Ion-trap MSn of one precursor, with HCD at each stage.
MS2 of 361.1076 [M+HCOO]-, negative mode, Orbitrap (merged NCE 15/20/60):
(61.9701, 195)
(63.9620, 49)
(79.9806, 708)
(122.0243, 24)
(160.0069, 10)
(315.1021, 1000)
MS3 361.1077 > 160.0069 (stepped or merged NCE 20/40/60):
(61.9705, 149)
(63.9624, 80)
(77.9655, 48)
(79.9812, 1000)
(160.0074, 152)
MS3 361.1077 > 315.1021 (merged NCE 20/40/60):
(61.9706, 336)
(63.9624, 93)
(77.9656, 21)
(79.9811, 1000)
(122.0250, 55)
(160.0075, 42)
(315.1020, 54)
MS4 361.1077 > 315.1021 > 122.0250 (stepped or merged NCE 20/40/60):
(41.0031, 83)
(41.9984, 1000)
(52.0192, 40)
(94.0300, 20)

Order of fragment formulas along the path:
C14H21N2O7S- -(C9H15NO4)-> C5H6NO3S-
C14H21N2O7S- -(CH2O2)-> C13H19N2O5S- -(C7H15NO3S)-> C6H4NO2-
formula: C13H20N2O5S
smiles: CCC1(NC(=O)c2cc(S(N)(=O)=O)c(C)o2)CCOCC1
